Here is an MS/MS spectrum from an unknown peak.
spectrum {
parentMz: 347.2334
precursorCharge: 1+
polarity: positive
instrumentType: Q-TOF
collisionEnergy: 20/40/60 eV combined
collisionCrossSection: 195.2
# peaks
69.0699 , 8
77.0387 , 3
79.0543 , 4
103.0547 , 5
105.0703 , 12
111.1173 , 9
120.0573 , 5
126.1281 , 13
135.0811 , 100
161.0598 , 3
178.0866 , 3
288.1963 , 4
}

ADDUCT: [M+H]+
PRECURSOR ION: C20H31N2O3+
DIAGNOSTIC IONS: 77.0387 = phenyl
FORMULA: C20H30N2O3
GROUPS: amide; methoxy; benzene ring; long alkyl chain
SMILES: CC(=O)NC(CC(=O)NC1CCCCCCC1)c1ccc(OC)cc1
